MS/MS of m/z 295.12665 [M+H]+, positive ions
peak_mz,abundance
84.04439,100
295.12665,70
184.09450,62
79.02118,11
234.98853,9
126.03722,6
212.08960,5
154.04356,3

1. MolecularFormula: C12H17F3N2O3
2. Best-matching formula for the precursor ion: C12H18F3N2O3+
3. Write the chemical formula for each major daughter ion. 212.08960 C8H13F3NO2+, 184.09450 C7H13F3NO+, 84.04439 C4H6NO+
4. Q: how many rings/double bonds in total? 4
5. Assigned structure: CC1(C)CN(C(=O)C2CCC(=O)N2)CC(C(F)(F)F)O1
6. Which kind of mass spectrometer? Orbitrap ID-X
7. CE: 20% (normalized)
